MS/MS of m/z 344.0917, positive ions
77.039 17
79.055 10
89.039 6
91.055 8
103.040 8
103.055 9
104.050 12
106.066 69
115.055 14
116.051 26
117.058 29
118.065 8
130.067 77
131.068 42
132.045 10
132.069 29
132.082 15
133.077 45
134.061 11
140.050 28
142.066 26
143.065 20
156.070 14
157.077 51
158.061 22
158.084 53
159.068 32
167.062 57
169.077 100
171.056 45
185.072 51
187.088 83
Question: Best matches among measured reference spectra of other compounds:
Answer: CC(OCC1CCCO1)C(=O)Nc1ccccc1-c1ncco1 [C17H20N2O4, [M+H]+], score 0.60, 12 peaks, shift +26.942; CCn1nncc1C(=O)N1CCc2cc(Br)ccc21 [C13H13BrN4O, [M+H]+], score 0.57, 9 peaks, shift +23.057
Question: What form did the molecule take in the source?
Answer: [M+H]+
Question: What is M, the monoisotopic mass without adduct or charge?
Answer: 343.0838
Question: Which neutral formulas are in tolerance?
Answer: C13H17N3O6S (+1.8 ppm), C14H10F5N5 (-3.5 ppm), C16H13F4NO3 (+3.7 ppm), C15H15F2NO6 (-6.8 ppm); 87 CHNOPSFCl formulas within 10 ppm
Question: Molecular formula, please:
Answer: C13H17N3O6S
Question: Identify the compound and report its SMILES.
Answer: COC(C)(C(=O)O)C(=O)Nc1ccc2c(c1)N(S(N)(=O)=O)CC2
Question: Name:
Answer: 2-methoxy-2-methyl-2-[(1-sulfamoyl-2,3-dihydro-1H-indol-6-yl)carbamoyl]acetic acid
Question: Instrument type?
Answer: Bruker timsTOF Pro 2
Question: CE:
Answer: 60 eV
Question: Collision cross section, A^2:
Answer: 181.0
